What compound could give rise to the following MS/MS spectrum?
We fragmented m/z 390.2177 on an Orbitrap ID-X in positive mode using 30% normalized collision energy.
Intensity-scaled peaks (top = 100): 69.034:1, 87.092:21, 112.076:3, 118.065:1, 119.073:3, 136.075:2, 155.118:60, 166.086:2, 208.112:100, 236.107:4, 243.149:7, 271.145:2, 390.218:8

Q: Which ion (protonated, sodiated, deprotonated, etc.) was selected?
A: [M+H]+
Q: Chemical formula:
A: C24H27N3O2
Q: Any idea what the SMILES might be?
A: C1CC1C(=O)N1CCN(C(=O)C(c2ccccc2)N2CCc3ccccc32)CC1
